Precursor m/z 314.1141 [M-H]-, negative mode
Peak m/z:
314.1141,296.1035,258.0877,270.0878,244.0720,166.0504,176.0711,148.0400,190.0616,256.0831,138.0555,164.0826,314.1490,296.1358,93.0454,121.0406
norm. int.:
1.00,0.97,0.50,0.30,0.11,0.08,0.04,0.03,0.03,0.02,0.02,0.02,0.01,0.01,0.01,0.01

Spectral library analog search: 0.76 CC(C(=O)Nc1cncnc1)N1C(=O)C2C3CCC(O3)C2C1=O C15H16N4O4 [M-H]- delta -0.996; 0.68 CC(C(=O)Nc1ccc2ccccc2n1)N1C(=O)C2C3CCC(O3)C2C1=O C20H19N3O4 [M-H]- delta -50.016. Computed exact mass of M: 315.1219. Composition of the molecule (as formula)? C16H17N3O4. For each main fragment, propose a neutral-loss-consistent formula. 296.1035 C16H14N3O3-; 270.0878 C14H12N3O3-; 258.0877 C13H12N3O3-; 244.0720 C12H10N3O3-; 176.0711 C10H10NO2-; 166.0504 C8H8NO3-; 148.0400 C8H6NO2-. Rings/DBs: 10. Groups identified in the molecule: amide, imide, pyridine. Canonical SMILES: CC(C(=O)Nc1ccncc1)N1C(=O)C2C3CCC(O3)C2C1=O. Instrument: Orbitrap ID-X. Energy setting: 20% (normalized).
